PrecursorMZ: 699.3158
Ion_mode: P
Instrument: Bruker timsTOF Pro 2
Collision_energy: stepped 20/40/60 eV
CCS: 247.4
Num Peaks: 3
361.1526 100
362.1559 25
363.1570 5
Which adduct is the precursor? [2M+Na]+
Monoisotopic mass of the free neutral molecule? 338.1630
Which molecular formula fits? C20H22N2O3
What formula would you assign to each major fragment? 361.1526 C20H22N2NaO3+
